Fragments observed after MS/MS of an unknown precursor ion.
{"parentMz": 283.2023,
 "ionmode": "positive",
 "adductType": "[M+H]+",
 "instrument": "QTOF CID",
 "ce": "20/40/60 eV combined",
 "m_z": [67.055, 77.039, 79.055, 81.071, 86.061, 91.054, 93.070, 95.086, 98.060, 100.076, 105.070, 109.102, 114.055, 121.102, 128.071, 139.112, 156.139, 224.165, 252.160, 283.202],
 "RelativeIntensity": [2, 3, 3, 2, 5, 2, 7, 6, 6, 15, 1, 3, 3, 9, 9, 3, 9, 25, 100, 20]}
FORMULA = C15H26N2O3
SMILES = CNC(=O)CCCC(=O)N1CCC2(CCOCC2)C1C
